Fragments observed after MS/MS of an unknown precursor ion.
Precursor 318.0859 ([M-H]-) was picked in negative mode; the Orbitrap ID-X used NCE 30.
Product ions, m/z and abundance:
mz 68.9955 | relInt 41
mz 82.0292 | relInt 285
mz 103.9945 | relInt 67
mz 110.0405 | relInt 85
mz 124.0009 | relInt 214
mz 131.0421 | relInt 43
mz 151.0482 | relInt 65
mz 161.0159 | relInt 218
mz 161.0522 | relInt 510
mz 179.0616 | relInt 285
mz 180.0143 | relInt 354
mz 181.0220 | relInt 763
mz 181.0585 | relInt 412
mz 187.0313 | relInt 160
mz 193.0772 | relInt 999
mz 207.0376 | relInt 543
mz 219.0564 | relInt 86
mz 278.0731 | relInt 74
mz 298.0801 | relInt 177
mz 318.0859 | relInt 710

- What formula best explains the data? C13H13F4N3O2
- What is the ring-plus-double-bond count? 7
- What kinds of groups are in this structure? amide; urea; benzene ring; trifluoromethyl; aryl fluoride
- Any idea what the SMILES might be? O=C(CN1CCN(c2ccc(F)cc2)C1=O)NCC(F)(F)F
